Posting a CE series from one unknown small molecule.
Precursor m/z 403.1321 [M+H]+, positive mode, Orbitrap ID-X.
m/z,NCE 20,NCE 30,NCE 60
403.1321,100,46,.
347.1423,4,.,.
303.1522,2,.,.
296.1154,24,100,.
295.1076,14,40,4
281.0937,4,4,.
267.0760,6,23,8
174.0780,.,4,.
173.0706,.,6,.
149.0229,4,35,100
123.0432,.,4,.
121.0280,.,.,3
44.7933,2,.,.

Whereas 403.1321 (C20H23N2O5S+) is the most intense fragment under gentle conditions, 149.0229 (C8H5O3+) prevails under harsh ones.
- Major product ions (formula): 296.1154 C17H16N2O3+; 295.1076 C17H15N2O3+; 267.0760 C15H11N2O3+; 149.0229 C8H5O3+
- Molecular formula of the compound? C20H22N2O5S
- Predicted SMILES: CCCS(=O)(=O)N1CCCc2ccc(NC(=O)c3ccc4c(c3)OCO4)cc21
- Compound: N-[1-(propane-1-sulfonyl)-1,2,3,4-tetrahydroquinolin-7-yl]-2H-1,3-benzodioxole-5-carboxamide
